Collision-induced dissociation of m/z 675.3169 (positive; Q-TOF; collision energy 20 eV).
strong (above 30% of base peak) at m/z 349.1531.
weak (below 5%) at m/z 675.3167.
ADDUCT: [2M+Na]+
NEUTRAL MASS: 326.1630
FORMULA: C19H22N2O3
